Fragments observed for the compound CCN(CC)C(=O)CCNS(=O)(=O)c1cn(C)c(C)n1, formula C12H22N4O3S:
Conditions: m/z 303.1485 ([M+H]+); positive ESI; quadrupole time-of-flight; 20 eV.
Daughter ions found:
74.0970: 0.04 / 97.0767: 0.30 / 128.1075: 0.13
159.0235: 0.12 / 176.0494: 0.92 / 177.0381: 0.21
188.0494: 0.11 / 207.0806: 0.11 / 230.0602: 0.22
303.1492: 1.00
CCS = 166.2
